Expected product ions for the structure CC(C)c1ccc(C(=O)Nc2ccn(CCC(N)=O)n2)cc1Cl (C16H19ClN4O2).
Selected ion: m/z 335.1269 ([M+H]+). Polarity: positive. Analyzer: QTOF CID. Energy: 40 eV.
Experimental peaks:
high:
181.0424 246.0798 264.0905
mid:
72.0446 110.0355 276.0904
low:
125.0156 153.0472 231.0562
